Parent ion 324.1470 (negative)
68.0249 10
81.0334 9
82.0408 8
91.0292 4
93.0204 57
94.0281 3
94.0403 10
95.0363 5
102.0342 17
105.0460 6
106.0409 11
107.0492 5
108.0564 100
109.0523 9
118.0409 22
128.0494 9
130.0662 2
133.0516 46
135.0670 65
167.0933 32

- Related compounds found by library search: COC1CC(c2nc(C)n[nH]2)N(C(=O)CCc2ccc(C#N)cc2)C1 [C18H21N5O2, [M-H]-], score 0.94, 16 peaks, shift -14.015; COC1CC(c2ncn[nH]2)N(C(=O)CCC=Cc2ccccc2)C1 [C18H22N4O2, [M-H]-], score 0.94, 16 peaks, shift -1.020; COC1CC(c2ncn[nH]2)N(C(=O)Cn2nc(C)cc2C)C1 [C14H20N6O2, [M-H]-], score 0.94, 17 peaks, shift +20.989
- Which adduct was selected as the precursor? [M-H]-
- Best-fit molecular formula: C17H19N5O2
- Which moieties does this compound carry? amide, methoxy, nitrile, benzene ring, pyrrolidine
- What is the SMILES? COC1CC(c2ncn[nH]2)N(C(=O)CCc2ccc(C#N)cc2)C1
- Which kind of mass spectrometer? Bruker timsTOF Pro 2
- CE: 60 eV
- CCS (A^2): 178.9
